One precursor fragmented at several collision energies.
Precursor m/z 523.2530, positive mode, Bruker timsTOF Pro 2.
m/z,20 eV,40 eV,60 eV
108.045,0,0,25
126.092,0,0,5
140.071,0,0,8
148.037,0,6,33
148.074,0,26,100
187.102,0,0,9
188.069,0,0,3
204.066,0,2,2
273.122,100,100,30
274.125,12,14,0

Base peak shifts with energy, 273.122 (C13H18N2NaO3+) first, then 148.074 (C7H11NNaO+) at the top of the ramp.
{"adduct": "[2M+Na]+", "fragments": "273.122 C13H18N2NaO3+, 148.074 C7H11NNaO+, 148.037 C6H7NNaO2+, 108.045 C6H6NO+", "formula": "C13H18N2O3", "smiles": "CC(CN(C(=O)c1cccn1C)C1CC1)C(=O)O"}
